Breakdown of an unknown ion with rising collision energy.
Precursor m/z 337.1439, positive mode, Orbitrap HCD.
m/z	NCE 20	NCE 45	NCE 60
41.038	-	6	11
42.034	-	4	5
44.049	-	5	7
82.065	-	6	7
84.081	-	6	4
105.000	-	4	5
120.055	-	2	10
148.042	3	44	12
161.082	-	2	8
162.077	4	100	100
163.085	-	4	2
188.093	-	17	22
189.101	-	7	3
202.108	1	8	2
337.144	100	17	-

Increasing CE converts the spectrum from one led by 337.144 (C14H21N6O2S+) to one led by 162.077 (C7H8N5+).
Q: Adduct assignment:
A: [M+H]+
Q: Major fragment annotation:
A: 188.093 C9H10N5+, 162.077 C7H8N5+, 148.042 C5H10NO2S+, 41.038 C3H5+
Q: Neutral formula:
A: C14H20N6O2S
Q: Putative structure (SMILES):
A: Cc1cc(N2CC(CN(C)S(=O)(=O)C3CC3)C2)n2ncnc2n1
